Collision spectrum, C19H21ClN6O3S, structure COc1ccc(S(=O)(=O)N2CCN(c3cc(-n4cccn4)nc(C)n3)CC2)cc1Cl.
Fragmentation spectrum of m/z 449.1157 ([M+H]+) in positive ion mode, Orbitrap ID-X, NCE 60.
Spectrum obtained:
176.093 100 C8H10N5+
188.093 46 C9H10N5+
202.109 24 C10H12N5+
214.109 15 C11H12N5+
189.101 11 C9H11N5+
243.136 9 C12H15N6+
169.016 8
216.125 7 C11H14N5+
200.093 6 C10H10N5+
157.005 6
161.082 5 C8H9N4+
174.090 5 C9H10N4+
68.049 4 C4H6N+
148.074 4
160.074 4 C8H8N4+
204.972 4 C7H6ClO3S+
